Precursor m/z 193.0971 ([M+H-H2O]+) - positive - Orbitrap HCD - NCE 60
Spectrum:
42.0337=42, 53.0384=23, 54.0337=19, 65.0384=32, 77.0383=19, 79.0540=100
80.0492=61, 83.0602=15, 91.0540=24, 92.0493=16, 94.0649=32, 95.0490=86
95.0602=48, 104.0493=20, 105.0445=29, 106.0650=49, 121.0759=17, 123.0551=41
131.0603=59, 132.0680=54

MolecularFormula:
C10H14N2O3
Translate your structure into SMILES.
c1(C2CCOCC2)nn(C)cc1C(=O)O
